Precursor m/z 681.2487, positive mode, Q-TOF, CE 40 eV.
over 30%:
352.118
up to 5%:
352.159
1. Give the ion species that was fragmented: [2M+Na]+
2. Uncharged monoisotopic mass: 329.1288
3. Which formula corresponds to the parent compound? C16H16FN5O2
4. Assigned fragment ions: 352.118 C16H16FN5NaO2+
